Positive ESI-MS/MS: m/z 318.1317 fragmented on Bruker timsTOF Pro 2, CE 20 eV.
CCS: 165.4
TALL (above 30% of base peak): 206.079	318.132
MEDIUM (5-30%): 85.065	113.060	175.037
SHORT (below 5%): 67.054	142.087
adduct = [M+H]+
candidate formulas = C10H24NO8P (+1.5 ppm), C15H18F3NO3 (+1.7 ppm), C13H20F5NS (+2.4 ppm), C11H17F2N7S (+3.2 ppm), C9H19F3N5O2P (+5.0 ppm); 47 CHNOPSFCl formulas within 10 ppm
formula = C15H18F3NO3
fragments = 206.079 C9H11F3NO+; 175.037 C8H6F3O+; 113.060 C6H9O2+
smiles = CN(Cc1cccc(OC(F)(F)F)c1)C(=O)C1CCCOC1
